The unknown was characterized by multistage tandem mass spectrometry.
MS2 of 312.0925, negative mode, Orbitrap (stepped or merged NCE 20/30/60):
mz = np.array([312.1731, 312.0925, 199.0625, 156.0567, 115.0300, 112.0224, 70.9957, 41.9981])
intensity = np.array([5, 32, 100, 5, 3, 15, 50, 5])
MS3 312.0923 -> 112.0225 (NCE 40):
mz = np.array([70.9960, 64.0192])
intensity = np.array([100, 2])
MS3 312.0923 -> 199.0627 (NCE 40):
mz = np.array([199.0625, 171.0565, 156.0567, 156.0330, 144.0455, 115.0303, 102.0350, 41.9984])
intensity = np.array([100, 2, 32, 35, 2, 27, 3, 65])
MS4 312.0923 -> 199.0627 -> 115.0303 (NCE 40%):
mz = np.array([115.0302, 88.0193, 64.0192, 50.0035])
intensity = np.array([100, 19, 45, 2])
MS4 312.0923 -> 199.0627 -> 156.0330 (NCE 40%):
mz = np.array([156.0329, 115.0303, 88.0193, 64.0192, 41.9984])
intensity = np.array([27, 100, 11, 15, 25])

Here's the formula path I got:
C15H14N5OS- -(C10H8N4O)-> C5H6NS-
C15H14N5OS- -(C5H7NS)-> C10H7N4O- -(CH3N2)-> C9H4N2O-
adduct	[M-H]-
formula	C15H15N5OS
smiles	Cc1nc(-c2cccc(NC(=O)c3sc(C)nc3C)c2)n[nH]1
